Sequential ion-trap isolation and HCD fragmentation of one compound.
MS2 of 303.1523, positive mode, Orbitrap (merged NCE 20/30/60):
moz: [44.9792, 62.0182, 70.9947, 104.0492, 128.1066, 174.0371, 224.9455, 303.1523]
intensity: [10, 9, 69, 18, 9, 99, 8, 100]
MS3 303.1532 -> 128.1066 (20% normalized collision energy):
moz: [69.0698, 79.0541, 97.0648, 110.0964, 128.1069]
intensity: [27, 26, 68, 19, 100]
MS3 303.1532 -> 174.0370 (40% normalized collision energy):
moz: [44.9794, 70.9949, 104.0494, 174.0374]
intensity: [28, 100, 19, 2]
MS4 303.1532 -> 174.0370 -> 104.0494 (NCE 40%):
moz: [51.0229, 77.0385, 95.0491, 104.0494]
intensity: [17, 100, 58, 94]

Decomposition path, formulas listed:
C17H23N2OS+ -(C10H9NS)-> C7H14NO+
C17H23N2OS+ -(C7H15NO)-> C10H8NS+
1. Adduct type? [M+H]+
2. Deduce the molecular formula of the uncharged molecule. C17H22N2OS
3. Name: methyl[(oxan-2-yl)methyl][(2-phenyl-1,3-thiazol-4-yl)methyl]amine
4. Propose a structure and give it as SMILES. CN(Cc1csc(-c2ccccc2)n1)CC1CCCCO1
